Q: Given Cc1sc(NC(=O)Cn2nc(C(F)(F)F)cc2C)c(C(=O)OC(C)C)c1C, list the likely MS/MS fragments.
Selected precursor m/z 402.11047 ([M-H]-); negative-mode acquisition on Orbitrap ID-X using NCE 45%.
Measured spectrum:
    119.02437 34
    136.02177 22
    143.04179 97
    149.03233 70
    152.01669 100
    163.04800 45
    189.02714 70
    342.05200 54
